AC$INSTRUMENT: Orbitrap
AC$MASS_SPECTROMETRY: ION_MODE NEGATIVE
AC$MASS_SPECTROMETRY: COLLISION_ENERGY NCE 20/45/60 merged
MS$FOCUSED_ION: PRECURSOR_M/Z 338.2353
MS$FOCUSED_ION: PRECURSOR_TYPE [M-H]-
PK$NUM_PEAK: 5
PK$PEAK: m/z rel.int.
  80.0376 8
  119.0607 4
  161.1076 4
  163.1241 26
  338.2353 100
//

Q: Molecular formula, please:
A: C20H29N5
Q: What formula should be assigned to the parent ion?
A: C20H28N5-
Q: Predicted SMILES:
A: c1cc(CNC(c2ncc[nH]2)C2CCCCC2)cc(N2CCCC2)n1
